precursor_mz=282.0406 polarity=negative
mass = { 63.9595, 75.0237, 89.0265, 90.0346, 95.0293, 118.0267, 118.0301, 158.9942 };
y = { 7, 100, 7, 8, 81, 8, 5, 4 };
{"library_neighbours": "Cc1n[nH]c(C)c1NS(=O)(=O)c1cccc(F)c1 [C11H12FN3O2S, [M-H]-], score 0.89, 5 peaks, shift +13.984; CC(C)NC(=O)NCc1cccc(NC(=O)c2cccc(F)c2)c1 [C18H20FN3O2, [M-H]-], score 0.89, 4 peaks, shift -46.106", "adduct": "[M-H]-", "neutral_mass": "283.0479", "formula": "C13H11F2NO2S", "rdbe": "8", "groups": "sulfonamide; benzene ring; aryl fluoride", "smiles": "O=S(=O)(NCc1ccccc1F)c1cccc(F)c1", "name": "3-fluoro-N-[(2-fluorophenyl)methyl]benzene-1-sulfonamide", "instrument": "Bruker timsTOF Pro 2", "collision_energy": "60 eV", "ccs": "159.1"}
